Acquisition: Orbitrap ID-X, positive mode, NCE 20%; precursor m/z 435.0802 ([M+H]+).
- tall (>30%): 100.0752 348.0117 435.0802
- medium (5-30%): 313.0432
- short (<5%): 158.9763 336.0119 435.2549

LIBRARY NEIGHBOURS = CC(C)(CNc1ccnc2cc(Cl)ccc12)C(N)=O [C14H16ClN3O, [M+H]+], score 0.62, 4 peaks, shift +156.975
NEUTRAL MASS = 434.0735
FORMULA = C20H20Cl2N4OS
FRAGMENTS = 348.0117 C16H12Cl2N3S+, 158.9763 C7H5Cl2+, 100.0752 C5H10NO+
SMILES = Clc1cccc(Cl)c1CSc1nnc(CN2CCOCC2)n1-c1ccccc1
